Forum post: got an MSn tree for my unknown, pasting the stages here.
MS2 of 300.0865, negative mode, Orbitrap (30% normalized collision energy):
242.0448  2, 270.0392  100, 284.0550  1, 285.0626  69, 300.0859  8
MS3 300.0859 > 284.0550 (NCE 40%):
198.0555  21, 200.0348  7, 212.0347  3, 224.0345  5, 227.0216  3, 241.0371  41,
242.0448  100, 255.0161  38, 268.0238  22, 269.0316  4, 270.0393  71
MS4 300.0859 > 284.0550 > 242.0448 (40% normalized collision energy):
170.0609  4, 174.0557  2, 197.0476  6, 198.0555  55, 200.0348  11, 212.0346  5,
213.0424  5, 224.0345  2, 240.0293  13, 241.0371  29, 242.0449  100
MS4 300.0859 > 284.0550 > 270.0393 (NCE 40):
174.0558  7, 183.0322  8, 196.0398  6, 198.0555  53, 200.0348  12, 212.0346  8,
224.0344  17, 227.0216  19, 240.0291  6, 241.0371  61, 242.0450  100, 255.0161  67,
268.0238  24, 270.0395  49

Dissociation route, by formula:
C16H14NO5- -(CH4)-> C15H10NO5- -(C2H2O)-> C13H8NO4-
C16H14NO5- -(CH4)-> C15H10NO5- -(CH2)-> C14H8NO5-
Q: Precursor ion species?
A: [M-H]-
Q: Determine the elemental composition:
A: C16H15NO5
Q: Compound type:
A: Quinolines and derivatives / Benzoquinolines
Q: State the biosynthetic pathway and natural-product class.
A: Alkaloids > Anthranilic acid alkaloids > Acridone alkaloids
Q: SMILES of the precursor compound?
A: O=c1c2cccc(O)c2n(C)c2cc(OC)c(OC)c(O)c12
Q: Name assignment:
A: 1,5-dihydroxy-2,3-dimethoxy-10-methyl-9-acridone
Q: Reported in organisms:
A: Pleiospermium alatum, Glycosmis angustifolia, Glycosmis pentaphylla
